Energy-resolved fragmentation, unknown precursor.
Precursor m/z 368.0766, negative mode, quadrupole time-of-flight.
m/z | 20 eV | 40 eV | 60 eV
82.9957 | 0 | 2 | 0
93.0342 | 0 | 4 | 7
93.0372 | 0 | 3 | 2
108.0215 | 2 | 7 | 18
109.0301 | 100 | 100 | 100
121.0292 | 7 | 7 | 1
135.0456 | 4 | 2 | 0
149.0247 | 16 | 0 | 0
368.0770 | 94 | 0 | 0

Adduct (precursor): [M-H]-. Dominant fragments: 149.0247 C8H5O3-, 109.0301 C6H5O2-, 108.0215 C6H4O2-. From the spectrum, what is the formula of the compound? C20H16FNO3S. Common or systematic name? N-[(4-fluorophenyl)(thiophen-2-yl)methyl]-2,3-dihydro-1,4-benzodioxine-2-carboxamide. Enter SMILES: O=C(NC(c1ccc(F)cc1)c1cccs1)C1COc2ccccc2O1.
